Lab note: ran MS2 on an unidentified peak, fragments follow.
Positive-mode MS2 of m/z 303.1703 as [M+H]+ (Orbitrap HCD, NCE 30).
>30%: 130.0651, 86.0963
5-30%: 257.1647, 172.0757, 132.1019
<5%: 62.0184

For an [M+H]+ ion, the uncharged species has mass 303.1703 - 1.0073 = 302.1630 Da.
12 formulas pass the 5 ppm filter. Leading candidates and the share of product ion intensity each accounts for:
C17H22N2O3 -0.1 ppm, 99%
C8H24FN6O3P -0.4 ppm, 99%
C9H24ClFN6O2 -1.0 ppm, 43%
Candidate C17H22N2O3 preferred (-0.1 ppm, RDBE 8); candidates such as C8H24FN6O3P achieve the same coverage only with more heteroatom kinds.
Diagnostic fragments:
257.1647 C16H21N2O+, loss of formic acid (or H2O + CO) (CH2O2)
172.0757 C11H10NO+, loss of C6H13NO2
132.1019 C6H14NO2+, loss of C11H9NO
130.0651 C9H8N+, loss of C8H15NO3
86.0963 C5H12N+, loss of C12H11NO3; leucine/isoleucine immonium
Putative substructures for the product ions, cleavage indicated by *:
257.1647 *C(CC(C)C)NC(=O)CCn1ccc2ccccc21
172.0757 *C(=O)CCn1ccc2ccccc21
132.1019 *NC(CC(C)C)C(=O)O
130.0651 *Cn1ccc2ccccc21
Annotation: CC(C)CC(NC(=O)CCn1ccc2ccccc21)C(=O)O, C17H22N2O3
Compound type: Organic acids and derivatives > Carboxylic acids and derivatives > Amino acids, peptides, and analogues
